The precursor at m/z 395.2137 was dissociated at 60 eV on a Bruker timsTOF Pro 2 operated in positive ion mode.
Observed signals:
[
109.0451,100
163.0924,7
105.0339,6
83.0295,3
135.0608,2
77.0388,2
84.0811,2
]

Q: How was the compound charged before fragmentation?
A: [M+H]+
Q: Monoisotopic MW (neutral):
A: 394.2057
Q: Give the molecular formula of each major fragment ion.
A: 163.0924 C11H12F+; 109.0451 C7H6F+; 105.0339 C7H5O+
Q: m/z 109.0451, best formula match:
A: C7H6F+
Q: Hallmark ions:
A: 109.0451 = fluorobenzyl, 105.0339 = benzoyl
Q: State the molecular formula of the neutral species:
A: C24H27FN2O2
Q: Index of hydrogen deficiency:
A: 12
Q: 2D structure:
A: O=C(NC1CCN(C(=O)C2(c3cccc(F)c3)CCCC2)CC1)c1ccccc1
